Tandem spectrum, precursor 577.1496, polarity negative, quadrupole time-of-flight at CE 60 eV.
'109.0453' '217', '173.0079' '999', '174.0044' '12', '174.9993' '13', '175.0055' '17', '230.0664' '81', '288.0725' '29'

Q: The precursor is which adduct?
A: [2M-H]-
Q: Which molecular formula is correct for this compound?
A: C12H16FNO4S
Q: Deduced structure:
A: CCCN(CC(=O)O)S(=O)(=O)c1ccc(F)cc1C
